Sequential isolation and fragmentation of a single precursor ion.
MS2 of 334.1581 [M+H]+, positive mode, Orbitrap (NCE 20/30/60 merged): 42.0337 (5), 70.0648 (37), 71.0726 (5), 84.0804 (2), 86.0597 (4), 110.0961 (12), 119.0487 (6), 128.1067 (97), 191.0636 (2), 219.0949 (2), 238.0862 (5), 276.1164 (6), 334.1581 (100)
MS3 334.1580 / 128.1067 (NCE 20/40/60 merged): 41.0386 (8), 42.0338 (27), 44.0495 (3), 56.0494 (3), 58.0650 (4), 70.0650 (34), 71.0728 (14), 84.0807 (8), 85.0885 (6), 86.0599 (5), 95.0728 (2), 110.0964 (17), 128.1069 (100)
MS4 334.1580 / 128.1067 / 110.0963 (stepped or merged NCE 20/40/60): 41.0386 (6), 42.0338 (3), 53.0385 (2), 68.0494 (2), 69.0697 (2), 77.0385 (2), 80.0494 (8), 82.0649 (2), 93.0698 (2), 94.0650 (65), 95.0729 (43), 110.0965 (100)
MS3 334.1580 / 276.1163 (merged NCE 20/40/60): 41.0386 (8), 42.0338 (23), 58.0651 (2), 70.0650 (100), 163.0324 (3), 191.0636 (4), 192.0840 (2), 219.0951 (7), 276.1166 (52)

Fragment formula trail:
C17H24N3O2S+, minus C10H10N2OS gives C7H14NO+, minus H2O gives C7H12N+
C17H24N3O2S+, minus C3H6O gives C14H18N3OS+
1. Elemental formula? C17H23N3O2S
2. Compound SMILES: CC1CN(CC(=O)Nc2sc3c(c2C#N)CCCC3)CC(C)O1
